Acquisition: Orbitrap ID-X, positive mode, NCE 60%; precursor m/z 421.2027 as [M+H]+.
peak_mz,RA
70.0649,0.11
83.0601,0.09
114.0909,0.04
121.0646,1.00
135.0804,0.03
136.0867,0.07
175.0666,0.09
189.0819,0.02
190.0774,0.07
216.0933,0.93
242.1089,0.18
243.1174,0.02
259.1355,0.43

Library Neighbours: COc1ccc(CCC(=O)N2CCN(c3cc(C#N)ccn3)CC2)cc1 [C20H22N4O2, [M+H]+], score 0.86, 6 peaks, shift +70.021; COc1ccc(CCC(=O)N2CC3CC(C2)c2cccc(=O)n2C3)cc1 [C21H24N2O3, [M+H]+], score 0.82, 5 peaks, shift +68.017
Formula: C24H25FN4O2
Fragments: 259.1355 C14H16FN4+; 242.1089 C14H13FN3+; 216.0933 C12H11FN3+; 121.0646 C8H9O+; 70.0649 C4H8N+
Rdbe: 14
Groups: amide, methoxy, benzene ring, piperazine, aryl fluoride
Smiles: COc1ccc(CCC(=O)N2CCN(c3ccc(-c4ccc(F)cc4)nn3)CC2)cc1
